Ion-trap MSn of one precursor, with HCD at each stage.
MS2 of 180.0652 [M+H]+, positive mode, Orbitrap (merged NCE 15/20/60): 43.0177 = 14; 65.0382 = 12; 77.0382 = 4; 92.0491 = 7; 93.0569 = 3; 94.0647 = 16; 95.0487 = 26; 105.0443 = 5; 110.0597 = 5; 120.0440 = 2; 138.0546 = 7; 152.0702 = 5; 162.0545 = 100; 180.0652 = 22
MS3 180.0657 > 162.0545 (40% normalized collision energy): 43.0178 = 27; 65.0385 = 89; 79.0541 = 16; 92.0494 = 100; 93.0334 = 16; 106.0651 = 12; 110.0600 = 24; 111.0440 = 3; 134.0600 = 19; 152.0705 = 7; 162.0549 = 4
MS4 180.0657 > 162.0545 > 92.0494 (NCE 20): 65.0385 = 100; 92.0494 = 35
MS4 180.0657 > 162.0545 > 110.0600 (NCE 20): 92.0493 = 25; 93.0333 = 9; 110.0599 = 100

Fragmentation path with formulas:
C9H10NO3+ -(H2O)-> C9H8NO2+ -(C3H2O2)-> C6H6N+
C9H10NO3+ -(H2O)-> C9H8NO2+ -(C3O)-> C6H8NO+
Best-fit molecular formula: C9H9NO3
Identify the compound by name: 3-Acetamidobenzoic acid
Predicted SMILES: OC(=O)c1cccc(NC(C)=O)c1
